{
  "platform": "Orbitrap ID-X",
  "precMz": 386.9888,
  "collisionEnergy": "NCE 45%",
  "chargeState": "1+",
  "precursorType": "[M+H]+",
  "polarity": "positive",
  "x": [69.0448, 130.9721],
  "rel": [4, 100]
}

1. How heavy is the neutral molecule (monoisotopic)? 385.9814
2. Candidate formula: C16H13Cl3N2OS
3. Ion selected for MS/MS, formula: C16H14Cl3N2OS+
4. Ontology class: Benzylethers
5. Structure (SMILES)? Clc1ccc(C(Cn2ccnc2)OCc2ccsc2Cl)c(Cl)c1
6. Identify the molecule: Tioconazole
